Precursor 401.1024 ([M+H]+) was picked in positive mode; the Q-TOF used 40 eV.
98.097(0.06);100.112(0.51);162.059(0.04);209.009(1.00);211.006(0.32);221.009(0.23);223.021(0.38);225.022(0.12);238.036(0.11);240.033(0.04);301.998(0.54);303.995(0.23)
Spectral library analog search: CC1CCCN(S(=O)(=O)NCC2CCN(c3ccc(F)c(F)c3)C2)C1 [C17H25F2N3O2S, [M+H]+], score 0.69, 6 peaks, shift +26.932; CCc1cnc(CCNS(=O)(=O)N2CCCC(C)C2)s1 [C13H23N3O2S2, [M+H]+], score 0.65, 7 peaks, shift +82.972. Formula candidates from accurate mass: C22H16ClF3N2 (-0.7 ppm), C14H20ClF3N4O2S (+0.9 ppm), C11H18ClF5N4O4 (+3.6 ppm), C19H18Cl2N6 (-4.7 ppm); 211 CHNOPSFCl formulas within 10 ppm. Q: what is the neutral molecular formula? C14H20ClF3N4O2S. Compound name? N-(2-{[3-chloro-5-(trifluoromethyl)pyridin-2-yl]amino}ethyl)azepane-1-sulfonamide. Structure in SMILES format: O=S(=O)(NCCNc1ncc(C(F)(F)F)cc1Cl)N1CCCCCC1.
